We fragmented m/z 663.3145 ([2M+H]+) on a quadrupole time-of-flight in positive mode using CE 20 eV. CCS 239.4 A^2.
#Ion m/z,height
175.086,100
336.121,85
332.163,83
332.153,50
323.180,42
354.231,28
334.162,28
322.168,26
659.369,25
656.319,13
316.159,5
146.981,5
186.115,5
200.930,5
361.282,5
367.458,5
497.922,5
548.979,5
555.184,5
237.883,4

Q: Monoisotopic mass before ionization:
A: 331.1532
Q: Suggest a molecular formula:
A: C17H21N3O4
Q: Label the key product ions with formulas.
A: 186.115 C12H14N2+; 175.086 C10H11N2O+
Q: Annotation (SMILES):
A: COC(=O)NC(C(=O)Nc1cccc(-c2ncco2)c1C)C(C)C
Q: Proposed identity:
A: methyl N-[(1S)-2-methyl-1-{[2-methyl-3-(1,3-oxazol-2-yl)phenyl]carbamoyl}propyl]carbamate
